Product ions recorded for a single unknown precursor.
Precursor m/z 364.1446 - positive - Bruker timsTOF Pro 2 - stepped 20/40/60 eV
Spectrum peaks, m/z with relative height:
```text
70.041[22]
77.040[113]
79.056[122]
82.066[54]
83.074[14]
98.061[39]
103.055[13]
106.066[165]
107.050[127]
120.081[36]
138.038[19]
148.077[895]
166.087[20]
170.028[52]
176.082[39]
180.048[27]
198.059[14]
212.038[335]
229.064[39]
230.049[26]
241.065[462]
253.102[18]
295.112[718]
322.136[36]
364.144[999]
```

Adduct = [M+H]+
Formula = C16H21N5O3S
Smiles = c1c(S(=O)(=O)N2CCC(n3cncn3)CC2)ccc(C)c1NC(C)=O
